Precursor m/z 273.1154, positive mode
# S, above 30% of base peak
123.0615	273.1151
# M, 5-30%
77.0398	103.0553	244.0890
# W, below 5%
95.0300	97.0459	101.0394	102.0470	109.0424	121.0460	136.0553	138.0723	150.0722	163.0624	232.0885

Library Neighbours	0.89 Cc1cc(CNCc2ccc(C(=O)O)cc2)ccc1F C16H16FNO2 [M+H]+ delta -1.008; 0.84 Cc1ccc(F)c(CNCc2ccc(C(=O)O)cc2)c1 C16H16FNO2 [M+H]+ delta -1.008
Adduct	[M+H]+
Formula	C14H13FN4O
Precursor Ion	C14H14FN4O+
Smiles	Cc1cc(CNc2ncnc3onc(C)c23)ccc1F
Instrument	Bruker timsTOF Pro 2
Collision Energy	20/40/60 eV combined
Ccs	165.3
